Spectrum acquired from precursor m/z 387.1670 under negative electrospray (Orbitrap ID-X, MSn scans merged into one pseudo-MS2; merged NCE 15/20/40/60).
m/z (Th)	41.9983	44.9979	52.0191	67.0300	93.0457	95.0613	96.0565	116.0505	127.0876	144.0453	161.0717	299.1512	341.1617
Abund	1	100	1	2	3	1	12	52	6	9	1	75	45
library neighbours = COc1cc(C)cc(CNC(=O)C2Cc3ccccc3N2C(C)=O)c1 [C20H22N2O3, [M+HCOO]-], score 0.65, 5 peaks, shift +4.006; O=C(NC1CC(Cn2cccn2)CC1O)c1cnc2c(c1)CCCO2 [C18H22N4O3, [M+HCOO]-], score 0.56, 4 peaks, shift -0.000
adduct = [M+HCOO]-
formula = C18H22N4O3
neutral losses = CH2O2 (formic acid from the adduct) to 341.1617
smiles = COCCn1cc(CNC(=O)C2Cc3ccccc3N2C(C)=O)cn1
